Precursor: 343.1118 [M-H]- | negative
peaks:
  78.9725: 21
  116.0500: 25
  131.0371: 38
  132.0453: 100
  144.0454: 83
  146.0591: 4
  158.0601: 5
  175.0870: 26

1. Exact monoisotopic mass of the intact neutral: 344.1195
2. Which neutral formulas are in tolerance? C18H20N2O3S (-1.1 ppm), C13H26ClFN2OS2 (+9.2 ppm), C12H26FN2O2PS2 (+9.7 ppm); 83 CHNOPSFCl formulas within 10 ppm
3. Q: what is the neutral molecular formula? C18H20N2O3S
4. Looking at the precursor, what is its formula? C18H19N2O3S-
5. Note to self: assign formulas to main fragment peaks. 175.0870 C10H11N2O-, 158.0601 C10H8NO-, 146.0591 C9H8NO-, 144.0454 C9H6NO-, 132.0453 C8H6NO-, 131.0371 C8H5NO-, 116.0500 C8H6N-, 78.9725 HNO2S-
6. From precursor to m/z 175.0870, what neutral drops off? C8H8O2S
7. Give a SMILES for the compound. Cc1cccc(CS(=O)(=O)NCCN2C(=O)Cc3ccccc32)c1
8. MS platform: Bruker timsTOF Pro 2
9. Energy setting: 60 eV
10. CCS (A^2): 173.7
